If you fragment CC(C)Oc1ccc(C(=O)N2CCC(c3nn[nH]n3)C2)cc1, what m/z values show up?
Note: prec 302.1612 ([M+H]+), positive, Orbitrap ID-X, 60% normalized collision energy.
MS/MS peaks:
strong (>30%): 121.0288 [C7H5O2+]
medium (5-30%): 65.0387 [C5H5+] 111.0443
